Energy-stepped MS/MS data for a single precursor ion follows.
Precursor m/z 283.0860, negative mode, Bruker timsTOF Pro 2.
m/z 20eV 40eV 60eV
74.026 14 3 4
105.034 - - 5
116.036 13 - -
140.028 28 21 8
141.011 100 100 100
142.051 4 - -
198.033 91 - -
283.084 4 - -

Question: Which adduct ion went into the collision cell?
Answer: [M-H]-
Question: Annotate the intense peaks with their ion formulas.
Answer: 198.033 C9H9ClNO2-, 141.011 C7H6ClO-, 140.028 C7H7ClN-, 74.026 C2H4NO2-
Question: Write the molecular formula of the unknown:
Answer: C13H17ClN2O3
Question: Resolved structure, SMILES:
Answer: Cc1cc(Cl)ccc1OCC(=O)NC(C)CC(N)=O
